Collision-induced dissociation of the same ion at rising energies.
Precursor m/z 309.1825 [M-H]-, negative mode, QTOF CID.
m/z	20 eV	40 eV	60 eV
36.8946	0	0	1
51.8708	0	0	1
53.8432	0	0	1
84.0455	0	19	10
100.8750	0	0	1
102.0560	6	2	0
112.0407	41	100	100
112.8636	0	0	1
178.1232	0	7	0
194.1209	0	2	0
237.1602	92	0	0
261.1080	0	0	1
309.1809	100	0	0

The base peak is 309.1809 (C16H25N2O4-) when the collision energy is low and 112.0407 (C5H6NO2-) when it is high.
Exercise: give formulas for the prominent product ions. 237.1602 C13H21N2O2-; 112.0407 C5H6NO2-; 84.0455 C4H6NO-
Elemental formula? C16H26N2O4
Structure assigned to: 3-{N-methyl-1-[1-(4-methylcyclohexyl)-5-oxopyrrolidin-3-yl]formamido}propanoic acid
Putative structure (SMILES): CC1CCC(N2CC(C(=O)N(C)CCC(=O)O)CC2=O)CC1
